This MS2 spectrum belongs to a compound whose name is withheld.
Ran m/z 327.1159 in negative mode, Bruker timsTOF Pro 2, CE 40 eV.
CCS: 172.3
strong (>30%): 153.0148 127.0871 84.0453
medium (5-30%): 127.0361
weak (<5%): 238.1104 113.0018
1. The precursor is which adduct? [M+HCOO]-
2. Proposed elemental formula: C14H16F2N2O2
3. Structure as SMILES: CC1CN(C(=O)Cc2ccc(F)c(F)c2)CC1C(N)=O
4. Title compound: (3S,4S)-1-[2-(3,4-difluorophenyl)acetyl]-4-methylpyrrolidine-3-carboxamide
